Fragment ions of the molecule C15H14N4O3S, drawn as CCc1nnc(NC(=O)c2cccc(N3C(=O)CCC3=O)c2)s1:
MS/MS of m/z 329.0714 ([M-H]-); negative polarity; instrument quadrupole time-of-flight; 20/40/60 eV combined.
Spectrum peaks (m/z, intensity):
98.025[0.12] (C4H4NO2-),159.044[0.03] (C10H7O2-),160.051[0.04],170.036[0.10],198.067[0.03],214.063[0.05],242.058[1.00],329.072[0.71] (C15H13N4O3S-)
CCS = 185.9
